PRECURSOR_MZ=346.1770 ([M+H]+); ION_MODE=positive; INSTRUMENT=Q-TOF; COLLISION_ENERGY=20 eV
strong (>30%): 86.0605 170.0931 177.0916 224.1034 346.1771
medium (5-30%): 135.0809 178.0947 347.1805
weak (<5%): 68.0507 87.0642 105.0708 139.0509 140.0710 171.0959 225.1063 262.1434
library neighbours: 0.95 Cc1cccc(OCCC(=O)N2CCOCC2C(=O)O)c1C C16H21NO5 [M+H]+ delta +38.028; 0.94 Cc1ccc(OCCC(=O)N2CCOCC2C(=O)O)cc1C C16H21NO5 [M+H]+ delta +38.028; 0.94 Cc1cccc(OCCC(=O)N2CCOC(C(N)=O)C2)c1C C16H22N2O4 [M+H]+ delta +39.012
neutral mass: 345.1689
candidate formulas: C9H25FN7O4P (+2.2 ppm), C18H23N3O4 (+2.5 ppm), C9H22F3N9S (+7.6 ppm); 48 CHNOPSFCl formulas within 10 ppm
formula: C18H23N3O4
fragments: 224.1034 C10H14N3O3+, 177.0916 C11H13O2+, 170.0931 C7H12N3O2+, 135.0809 C9H11O+, 86.0605 C4H8NO+
groups: amide, alcohol, benzene ring, pyrrolidine
smiles: Cc1ccc(OCCC(=O)N2CC(O)CC2c2nc(C)no2)c(C)c1
